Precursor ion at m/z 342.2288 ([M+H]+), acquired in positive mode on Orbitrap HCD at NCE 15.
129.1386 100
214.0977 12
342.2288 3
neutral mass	341.2216
formula	C19H27N5O
smiles	CC1(C)CN(C(=O)NCc2ccccc2Cn2cccn2)CCCN1
